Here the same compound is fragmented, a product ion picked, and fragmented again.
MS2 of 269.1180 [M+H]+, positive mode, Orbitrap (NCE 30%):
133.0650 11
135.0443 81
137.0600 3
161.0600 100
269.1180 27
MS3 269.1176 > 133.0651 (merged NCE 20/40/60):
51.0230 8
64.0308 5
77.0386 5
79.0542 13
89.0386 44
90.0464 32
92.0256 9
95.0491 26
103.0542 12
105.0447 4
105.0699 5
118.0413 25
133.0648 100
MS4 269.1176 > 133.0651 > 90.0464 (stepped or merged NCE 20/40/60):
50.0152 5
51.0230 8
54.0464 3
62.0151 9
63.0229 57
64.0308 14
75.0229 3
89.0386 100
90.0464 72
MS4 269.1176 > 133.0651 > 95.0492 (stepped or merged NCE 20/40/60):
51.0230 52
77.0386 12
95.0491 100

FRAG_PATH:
C17H17O3+ -(C8H8O2)-> C9H9O+ -(C2H3O)-> C7H6+
C17H17O3+ -(C8H8O2)-> C9H9O+ -(C3H2)-> C6H7O+
Elemental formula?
C17H16O3
2D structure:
COc1ccc(C=CC(=O)c2ccc(OC)cc2)cc1
Chemical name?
4,4'-Dimethoxychalcone
